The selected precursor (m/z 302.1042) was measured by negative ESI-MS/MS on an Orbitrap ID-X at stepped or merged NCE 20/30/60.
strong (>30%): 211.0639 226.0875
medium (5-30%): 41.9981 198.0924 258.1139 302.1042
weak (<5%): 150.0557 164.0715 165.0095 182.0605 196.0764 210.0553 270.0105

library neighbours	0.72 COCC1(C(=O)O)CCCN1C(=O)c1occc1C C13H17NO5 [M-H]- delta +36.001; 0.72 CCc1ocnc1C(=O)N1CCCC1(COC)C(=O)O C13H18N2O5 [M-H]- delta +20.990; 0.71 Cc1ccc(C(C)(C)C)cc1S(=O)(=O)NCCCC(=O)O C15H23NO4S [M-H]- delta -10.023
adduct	[M-H]-
candidate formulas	C9H17N7O3S (+0.4 ppm), C16H17NO5 (+2.7 ppm), C14H19F2NO2S (+3.4 ppm); 18 CHNOPSFCl formulas within 5 ppm
formula	C16H17NO5
fragments	226.0875 C14H12NO2-; 211.0639 C13H9NO2-; 198.0924 C13H12NO-
diagnostic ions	41.9981 = cyanate
smiles	c1(OC)ccc(C)cc1C(=O)NCc1cc(C(=O)O)c(C)o1
